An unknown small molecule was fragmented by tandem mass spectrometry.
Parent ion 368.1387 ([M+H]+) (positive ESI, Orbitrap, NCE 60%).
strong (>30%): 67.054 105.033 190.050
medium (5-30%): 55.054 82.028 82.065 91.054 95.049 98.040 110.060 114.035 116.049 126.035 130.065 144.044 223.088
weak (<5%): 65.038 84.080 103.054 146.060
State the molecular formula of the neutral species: C20H18FN3O3. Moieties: amide; benzene ring; pyridine; pyrrolidine; aryl fluoride. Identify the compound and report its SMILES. O=C(c1cc(-c2ccccc2)on1)N1CCC(COc2ccc(F)cn2)C1.
